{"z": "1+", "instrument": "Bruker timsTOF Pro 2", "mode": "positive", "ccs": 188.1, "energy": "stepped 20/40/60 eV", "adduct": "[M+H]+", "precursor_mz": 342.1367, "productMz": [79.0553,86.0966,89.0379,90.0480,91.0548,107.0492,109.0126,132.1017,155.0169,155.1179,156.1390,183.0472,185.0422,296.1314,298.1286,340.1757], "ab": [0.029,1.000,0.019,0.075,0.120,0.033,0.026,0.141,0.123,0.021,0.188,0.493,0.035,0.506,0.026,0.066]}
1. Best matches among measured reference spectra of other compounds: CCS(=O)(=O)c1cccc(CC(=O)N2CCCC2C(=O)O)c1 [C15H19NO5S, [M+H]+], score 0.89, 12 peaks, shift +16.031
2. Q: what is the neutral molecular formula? C16H23NO5S
3. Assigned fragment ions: 296.1314 C15H22NO3S+; 183.0472 C9H11O2S+; 155.0169 C7H7O2S+; 132.1017 C6H14NO2+; 86.0966 C5H12N+
4. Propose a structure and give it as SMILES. CCS(=O)(=O)c1cccc(CC(=O)NC(CC(C)C)C(=O)O)c1
